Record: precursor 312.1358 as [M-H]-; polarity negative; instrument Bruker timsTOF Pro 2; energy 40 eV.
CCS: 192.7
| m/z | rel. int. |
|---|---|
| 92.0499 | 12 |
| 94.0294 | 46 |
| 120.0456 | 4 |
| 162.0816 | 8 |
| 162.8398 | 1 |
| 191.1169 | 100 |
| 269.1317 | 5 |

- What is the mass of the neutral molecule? 313.1426
- The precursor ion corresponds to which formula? C17H18N3O3-
- Major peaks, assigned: 162.0816 C9H10N2O-; 94.0294 C5H4NO-; 92.0499 C6H6N-
- The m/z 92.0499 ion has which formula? C6H6N-
- Neutral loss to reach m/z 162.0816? C8H8NO2
- Deduce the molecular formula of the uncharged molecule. C17H19N3O3
- Unsaturation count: 10
- Functional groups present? amide, benzene ring, pyridine
- Annotated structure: CCN(CC)C(=O)c1ccc(NC(=O)c2ccc(=O)[nH]c2)cc1
